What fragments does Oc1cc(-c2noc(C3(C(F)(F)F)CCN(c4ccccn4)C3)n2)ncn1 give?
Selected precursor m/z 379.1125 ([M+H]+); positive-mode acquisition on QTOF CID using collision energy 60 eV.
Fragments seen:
m/z (Th)	rel_int
78.034	59
89.020	83
95.025	21
107.060	11
109.026	100
117.015	24
119.061	34
122.036	21
130.066	12
131.061	9
136.037	8
137.021	100
145.077	30
148.056	18
155.061	12
175.067	79
193.058	30
195.074	75
215.080	33
246.049	10
Collision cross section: 177.6
